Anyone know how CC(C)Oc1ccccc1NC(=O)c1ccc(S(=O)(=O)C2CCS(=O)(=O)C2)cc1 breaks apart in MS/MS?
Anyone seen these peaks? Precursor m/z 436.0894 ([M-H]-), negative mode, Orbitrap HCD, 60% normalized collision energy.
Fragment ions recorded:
> 274.0160:12
> 211.0621:13
> 210.0544:22
> 182.9776:11
> 139.9926:15
> 134.0236:100
> 119.0162:16
> 63.9617:14
